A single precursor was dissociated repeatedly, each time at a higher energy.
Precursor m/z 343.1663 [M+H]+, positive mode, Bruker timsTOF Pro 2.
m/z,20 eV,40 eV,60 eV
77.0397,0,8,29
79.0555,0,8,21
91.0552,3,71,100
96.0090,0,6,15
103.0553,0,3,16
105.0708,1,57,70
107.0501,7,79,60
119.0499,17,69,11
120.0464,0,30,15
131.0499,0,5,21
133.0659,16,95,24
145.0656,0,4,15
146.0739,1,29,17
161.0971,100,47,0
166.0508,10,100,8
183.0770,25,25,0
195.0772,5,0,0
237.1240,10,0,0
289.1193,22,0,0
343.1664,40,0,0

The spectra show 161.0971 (C11H13O+) as the strongest signal at low energy, with 91.0552 (C7H7+) taking its place at high energy.
Product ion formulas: 289.1193 C15H17N2O4+, 183.0770 C8H11N2O3+, 166.0508 C8H8NO3+, 161.0971 C11H13O+, 146.0739 C10H10O+, 145.0656 C10H9O+, 133.0659 C9H9O+, 131.0499 C9H7O+. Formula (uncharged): C19H22N2O4. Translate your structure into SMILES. O=C(NCc1ccccc1OC1CCC1)c1ncoc1C1CCCO1.
